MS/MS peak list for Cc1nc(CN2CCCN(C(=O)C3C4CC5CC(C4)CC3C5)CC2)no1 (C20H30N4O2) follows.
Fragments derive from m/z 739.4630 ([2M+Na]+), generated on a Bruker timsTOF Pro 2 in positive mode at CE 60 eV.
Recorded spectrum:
strong (>30%): 113.1074 [C6H13N2+] 275.2120 [C17H27N2O+] 381.2262 [C20H30N4NaO2+]
medium (5-30%): 135.1174 [C10H15+]
weak (<5%): 220.1713 [C14H22NO+] 233.1729 232.1709 [C15H22NO+]
CCS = 262.7
